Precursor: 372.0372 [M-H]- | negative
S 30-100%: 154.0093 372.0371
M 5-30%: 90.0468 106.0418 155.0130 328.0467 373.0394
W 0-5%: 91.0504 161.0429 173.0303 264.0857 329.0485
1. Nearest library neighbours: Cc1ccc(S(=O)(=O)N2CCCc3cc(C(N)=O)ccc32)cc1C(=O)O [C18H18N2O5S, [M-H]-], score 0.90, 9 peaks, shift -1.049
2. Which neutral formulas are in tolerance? C18H15NO4S2 (+0.6 ppm), C14H11F3N3O4P (+1.5 ppm), C8H16ClF4N5OS2 (+6.4 ppm), C11H15ClF3N5S2 (+9.5 ppm); 161 CHNOPSFCl formulas within 10 ppm
3. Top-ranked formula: C18H15NO4S2
4. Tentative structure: Cc1ccc(S(=O)(=O)Cc2csc(-c3cccc(C(=O)O)c3)n2)cc1
5. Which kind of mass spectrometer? Bruker timsTOF Pro 2
6. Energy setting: stepped 20/40/60 eV
7. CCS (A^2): 190.4
